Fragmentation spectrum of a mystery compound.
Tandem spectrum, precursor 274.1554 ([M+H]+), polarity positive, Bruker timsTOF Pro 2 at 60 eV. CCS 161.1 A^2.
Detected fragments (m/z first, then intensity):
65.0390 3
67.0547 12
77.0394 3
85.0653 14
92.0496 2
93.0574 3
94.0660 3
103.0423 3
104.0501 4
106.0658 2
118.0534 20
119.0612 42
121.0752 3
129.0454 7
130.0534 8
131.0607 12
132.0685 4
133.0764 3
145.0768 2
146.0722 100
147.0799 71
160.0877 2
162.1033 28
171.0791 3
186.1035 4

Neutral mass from [M+H]+: 274.1554 - 1.0073 = 273.1481 Da.
Q: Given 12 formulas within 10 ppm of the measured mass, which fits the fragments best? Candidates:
C8H19N9S -1.1 ppm, 47%
C15H19N3O2 +1.5 ppm, 96%
C12H20FN3O3 -2.7 ppm, 11%
C8H16FN9O +7.1 ppm, 65%
Going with C15H19N3O2 here - most fragments fit it, +1.5 ppm off, RDBE 8.
Explained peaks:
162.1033 C9H12N3+, loss of C6H8O2
146.0722 C8H8N3+, loss of C7H12O2
131.0607 C8H7N2+, loss of C7H13NO2
130.0534 C8H6N2+, loss of C7H14NO2
129.0454 C8H5N2+, loss of C7H15NO2
119.0612 C7H7N2+, loss of C8H13NO2
118.0534 C7H6N2+, loss of C8H14NO2
85.0653 C5H9O+, loss of C10H11N3O
67.0547 C5H7+, loss of C10H13N3O2
Fragmentation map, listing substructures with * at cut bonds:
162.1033 *N(C)c1nc2ccccc2n1C
131.0607 *c1nc2ccccc2n1C
130.0534 *c1nc2ccccc2n1C
129.0454 *c1nc2ccccc2n1C
Everything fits N,5-dimethyl-N-(1-methyl-1H-1,3-benzodiazol-2-yl)oxolane-2-carboxamide, C15H19N3O2, SMILES CC1CCC(C(=O)N(C)c2nc3ccccc3n2C)O1.
